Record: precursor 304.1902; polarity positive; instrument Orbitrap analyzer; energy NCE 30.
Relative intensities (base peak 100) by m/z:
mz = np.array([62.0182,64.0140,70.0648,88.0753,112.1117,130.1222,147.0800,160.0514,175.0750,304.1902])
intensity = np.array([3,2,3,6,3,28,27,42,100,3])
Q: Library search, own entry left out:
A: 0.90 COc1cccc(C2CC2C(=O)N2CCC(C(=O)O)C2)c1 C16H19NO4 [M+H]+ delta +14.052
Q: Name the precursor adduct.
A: [M+H]+
Q: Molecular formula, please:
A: C18H25NO3
Q: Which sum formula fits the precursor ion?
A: C18H26NO3+
Q: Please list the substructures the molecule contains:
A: amide, methoxy, benzene ring
Q: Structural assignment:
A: COc1ccc(C2CC2C(=O)N2CCC(C)OC(C)C2)cc1
